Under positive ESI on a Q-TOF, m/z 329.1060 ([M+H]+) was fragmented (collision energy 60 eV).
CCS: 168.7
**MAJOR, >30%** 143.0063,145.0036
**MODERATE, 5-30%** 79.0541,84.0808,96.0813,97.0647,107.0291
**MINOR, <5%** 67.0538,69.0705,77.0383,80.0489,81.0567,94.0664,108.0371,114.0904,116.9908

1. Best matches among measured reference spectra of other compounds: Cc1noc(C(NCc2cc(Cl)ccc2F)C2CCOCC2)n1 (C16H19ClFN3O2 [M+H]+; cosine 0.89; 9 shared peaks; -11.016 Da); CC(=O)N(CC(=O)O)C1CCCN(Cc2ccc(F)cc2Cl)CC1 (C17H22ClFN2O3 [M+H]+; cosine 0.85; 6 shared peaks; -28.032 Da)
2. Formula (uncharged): C15H18ClFN2O3
3. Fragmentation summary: 143.0063 C7H5ClF+; 108.0371 C7H5F+; 107.0291 C7H4F+; 97.0647 C6H9O+; 96.0813 C6H10N+; 84.0808 C5H10N+; 79.0541 C6H7+; 77.0383 C6H5+
4. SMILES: NC(=O)C1(CNC(=O)Cc2c(F)cccc2Cl)CCOCC1
